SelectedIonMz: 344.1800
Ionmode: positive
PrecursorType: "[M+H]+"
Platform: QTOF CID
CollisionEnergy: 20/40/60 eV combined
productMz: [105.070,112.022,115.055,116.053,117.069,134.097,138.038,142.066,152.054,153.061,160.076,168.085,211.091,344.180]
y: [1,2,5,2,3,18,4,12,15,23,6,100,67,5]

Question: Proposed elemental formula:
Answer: C19H25N3OS
Question: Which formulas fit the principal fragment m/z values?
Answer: 211.091 C10H15N2OS+; 168.085 C9H14NS+; 153.061 C8H11NS+
Question: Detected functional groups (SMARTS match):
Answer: urea; benzene ring; thiazole
Question: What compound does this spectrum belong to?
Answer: N-[1-(4-tert-butyl-1,3-thiazol-2-yl)ethyl]-1,2,3,4-tetrahydroisoquinoline-2-carboxamide
Question: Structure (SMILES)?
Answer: CC(NC(=O)N1CCc2ccccc2C1)c1nc(C(C)(C)C)cs1
